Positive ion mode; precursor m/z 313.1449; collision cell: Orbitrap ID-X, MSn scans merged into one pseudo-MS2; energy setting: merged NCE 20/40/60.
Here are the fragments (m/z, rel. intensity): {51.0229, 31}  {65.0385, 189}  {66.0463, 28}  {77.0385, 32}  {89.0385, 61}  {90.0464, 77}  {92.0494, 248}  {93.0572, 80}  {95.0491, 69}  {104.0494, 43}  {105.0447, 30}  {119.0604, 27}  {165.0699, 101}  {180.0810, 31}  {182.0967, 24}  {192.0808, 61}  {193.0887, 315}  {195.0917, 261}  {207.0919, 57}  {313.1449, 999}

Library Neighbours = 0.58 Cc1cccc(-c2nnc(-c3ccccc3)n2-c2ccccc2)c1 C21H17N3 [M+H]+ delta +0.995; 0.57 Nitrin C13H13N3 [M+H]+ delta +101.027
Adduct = [M+H]+
Formula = C20H16N4
Diagnostic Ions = 77.0385 = phenyl
Groups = aniline nitrogen, guanidine, benzene ring
Smiles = c1ccc(N2N=C3N(c4ccccc4)C2N3c2ccccc2)cc1
